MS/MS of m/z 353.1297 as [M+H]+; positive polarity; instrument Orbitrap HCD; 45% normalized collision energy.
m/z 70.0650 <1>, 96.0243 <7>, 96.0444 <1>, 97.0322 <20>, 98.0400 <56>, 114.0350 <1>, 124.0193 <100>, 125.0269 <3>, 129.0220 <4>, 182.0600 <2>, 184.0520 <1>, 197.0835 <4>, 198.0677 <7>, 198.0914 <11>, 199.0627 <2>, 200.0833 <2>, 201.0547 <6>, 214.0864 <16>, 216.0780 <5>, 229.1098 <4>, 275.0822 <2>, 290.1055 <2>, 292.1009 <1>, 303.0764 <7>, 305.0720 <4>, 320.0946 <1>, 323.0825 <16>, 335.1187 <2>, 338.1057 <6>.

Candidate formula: C20H17FN2O3
Identify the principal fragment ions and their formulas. 323.0825 C18H12FN2O3+; 214.0864 C13H12NO2+; 124.0193 C6H3FNO+; 98.0400 C5H5FN+; 97.0322 C5H4FN+
Substance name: Synta66
Top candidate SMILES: COc1ccc(OC)c(-c2ccc(NC(=O)c3ccncc3F)cc2)c1
